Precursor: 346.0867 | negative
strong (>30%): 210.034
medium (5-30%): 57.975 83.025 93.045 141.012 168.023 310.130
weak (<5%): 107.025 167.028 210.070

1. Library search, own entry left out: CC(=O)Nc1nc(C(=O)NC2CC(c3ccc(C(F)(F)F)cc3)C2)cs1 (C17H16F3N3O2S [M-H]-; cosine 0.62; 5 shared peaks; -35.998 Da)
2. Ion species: [M-H]-
3. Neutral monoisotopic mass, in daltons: 347.0940
4. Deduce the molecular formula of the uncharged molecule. C16H17N3O4S
5. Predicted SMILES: C1COc2cc(OC)ccc2CN1C(=O)c1csc(NC(C)=O)n1
6. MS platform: Orbitrap ID-X
7. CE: 30% (normalized)
